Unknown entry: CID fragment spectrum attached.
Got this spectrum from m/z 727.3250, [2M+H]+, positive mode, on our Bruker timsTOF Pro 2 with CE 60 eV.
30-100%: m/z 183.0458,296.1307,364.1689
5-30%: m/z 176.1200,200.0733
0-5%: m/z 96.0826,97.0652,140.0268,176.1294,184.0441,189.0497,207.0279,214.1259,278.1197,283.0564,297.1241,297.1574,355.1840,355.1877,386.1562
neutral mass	363.1594
precursor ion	C36H45F2N6O8+
fragments	183.0458 C9H8FO3+; 96.0826 C6H10N+
formula	C18H22FN3O4
rdbe	9
groups	amide; alcohol; methoxy; benzene ring; imidazole; aryl fluoride
smiles	O=C(NC1CC(Cn2ccnc2)CC1O)c1c(F)ccc(OC)c1OC
